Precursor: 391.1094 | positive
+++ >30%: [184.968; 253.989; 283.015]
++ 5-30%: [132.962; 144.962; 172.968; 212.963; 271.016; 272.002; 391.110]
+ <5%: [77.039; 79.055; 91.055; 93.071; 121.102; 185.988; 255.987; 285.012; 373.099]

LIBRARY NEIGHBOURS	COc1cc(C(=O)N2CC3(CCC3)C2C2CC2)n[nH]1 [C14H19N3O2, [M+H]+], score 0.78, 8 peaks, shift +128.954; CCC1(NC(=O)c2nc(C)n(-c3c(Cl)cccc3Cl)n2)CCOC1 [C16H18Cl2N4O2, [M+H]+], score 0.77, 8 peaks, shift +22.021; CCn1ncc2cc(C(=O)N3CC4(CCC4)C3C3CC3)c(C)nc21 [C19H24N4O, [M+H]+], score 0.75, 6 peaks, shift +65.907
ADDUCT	[M+H]+
FORMULA	C19H20Cl2N4O
PRECURSOR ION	C19H21Cl2N4O+
DIAGNOSTIC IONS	77.039 = phenyl
SMILES	c1(C(=O)N2CC(C3CC3)C2C2CC2)nc(C)n(-c2c(Cl)cccc2Cl)n1
NAME	1-(2,6-dichlorophenyl)-3-(2,3-dicyclopropylazetidine-1-carbonyl)-5-methyl-1H-1,2,4-triazole
INSTRUMENT	Bruker timsTOF Pro 2
COLLISION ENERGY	20/40/60 eV combined
CCS	191.1
